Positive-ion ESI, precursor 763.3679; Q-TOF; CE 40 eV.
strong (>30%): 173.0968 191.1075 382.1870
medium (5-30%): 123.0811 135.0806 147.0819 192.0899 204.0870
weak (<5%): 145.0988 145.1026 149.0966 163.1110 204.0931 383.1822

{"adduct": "[2M+H]+", "formula": "C20H23N5O3", "smiles": "Cc1ccc(CNC(=O)c2nc3nc(C)cc(C)n3n2)c(OC2CCOC2)c1", "name": "5,7-dimethyl-N-{[4-methyl-2-(oxolan-3-yloxy)phenyl]methyl}-[1,2,4]triazolo[1,5-a]pyrimidine-2-carboxamide"}
